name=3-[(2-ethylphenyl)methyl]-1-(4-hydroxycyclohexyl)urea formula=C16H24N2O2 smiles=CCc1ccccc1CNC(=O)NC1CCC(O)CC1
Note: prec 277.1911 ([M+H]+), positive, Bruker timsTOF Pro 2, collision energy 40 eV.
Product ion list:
**> 30 %** 119.0863 / 91.0553
**5–30 %** 117.0709 / 103.0553
**≤ 5 %** 104.0629 / 115.0549 / 81.0706
